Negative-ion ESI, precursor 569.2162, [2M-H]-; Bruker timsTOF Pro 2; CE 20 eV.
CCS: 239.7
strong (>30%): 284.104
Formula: C15H15N3O3
Fragments: 284.104 C15H14N3O3-
Rdbe: 10
